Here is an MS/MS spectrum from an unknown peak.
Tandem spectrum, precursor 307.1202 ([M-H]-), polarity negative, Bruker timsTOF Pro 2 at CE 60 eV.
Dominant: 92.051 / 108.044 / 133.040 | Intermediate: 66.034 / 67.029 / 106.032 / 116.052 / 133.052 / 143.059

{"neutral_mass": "308.1273", "precursor_ion": "C17H15N4O2-", "fragments": "92.051 C6H6N-; 67.029 C3H3N2-; 66.034 C4H4N-", "formula": "C17H16N4O2", "rdbe": "12", "groups": "amide; benzene ring; pyridine; imidazole", "smiles": "Cc1ccc(C(=O)NCc2ccccc2-n2ccnc2)c(=O)[nH]1"}
